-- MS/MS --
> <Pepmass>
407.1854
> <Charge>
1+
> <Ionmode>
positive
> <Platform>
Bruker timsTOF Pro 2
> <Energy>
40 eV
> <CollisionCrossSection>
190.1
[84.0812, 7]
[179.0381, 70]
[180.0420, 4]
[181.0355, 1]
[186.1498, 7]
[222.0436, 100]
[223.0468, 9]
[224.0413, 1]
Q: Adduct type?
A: [M+H]+
Q: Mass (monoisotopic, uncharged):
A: 406.1772
Q: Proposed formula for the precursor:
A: C20H28ClN4O3+
Q: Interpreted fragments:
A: 222.0436 C10H9ClN3O+, 186.1498 C10H20NO2+, 179.0381 C9H8ClN2+, 84.0812 C5H10N+
Q: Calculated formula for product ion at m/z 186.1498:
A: C10H20NO2+
Q: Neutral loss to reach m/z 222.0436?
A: C10H19NO2
Q: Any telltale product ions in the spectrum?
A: 84.0812 = tetrahydropyridinium (piperidine type)
Q: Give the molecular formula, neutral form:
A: C20H27ClN4O3
Q: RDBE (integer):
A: 9
Q: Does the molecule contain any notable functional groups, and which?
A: urea, benzene ring, piperidine, imidazole, aryl chloride
Q: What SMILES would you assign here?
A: Cn1c(CNC(=O)N2CCC(OCC3CCOC3)CC2)nc2cccc(Cl)c21
